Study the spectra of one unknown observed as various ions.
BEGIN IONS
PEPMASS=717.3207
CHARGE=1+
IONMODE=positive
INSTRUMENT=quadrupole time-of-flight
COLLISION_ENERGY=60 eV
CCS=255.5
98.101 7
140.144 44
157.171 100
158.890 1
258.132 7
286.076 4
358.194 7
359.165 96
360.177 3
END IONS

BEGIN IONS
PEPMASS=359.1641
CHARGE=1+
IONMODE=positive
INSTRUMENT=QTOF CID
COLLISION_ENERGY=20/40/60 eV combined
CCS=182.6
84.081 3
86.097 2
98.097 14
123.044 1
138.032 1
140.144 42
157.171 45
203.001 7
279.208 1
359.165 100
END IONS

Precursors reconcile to 358.1567 from 717.3207 as [2M+H]+, 358.1568 from 359.1641 as [M+H]+.
FORMULA: C16H26N2O5S
FRAGMENTS: from the [M+H]+ precursor, 203.001 C7H7O5S+; 157.171 C9H21N2+; 140.144 C9H18N+; 98.097 C6H12N+
SMILES: c1(C)oc(C)c(C(=O)O)c1S(=O)(=O)NC1CCN(CCCC)CC1
